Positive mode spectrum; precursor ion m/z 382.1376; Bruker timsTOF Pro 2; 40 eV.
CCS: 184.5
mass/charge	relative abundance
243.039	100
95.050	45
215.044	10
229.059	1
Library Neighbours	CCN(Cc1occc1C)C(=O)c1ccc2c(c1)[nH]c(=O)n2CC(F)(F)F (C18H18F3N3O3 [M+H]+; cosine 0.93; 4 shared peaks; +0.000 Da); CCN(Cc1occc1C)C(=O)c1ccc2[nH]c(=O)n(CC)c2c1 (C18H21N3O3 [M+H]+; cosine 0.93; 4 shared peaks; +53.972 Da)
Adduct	[M+H]+
Formula	C18H18F3N3O3
Fragments	243.039 C10H6F3N2O2+; 215.044 C9H6F3N2O+
Groups	amide; benzene ring; furan; imidazole; trifluoromethyl
Smiles	CCN(Cc1occc1C)C(=O)c1ccc2[nH]c(=O)n(CC(F)(F)F)c2c1
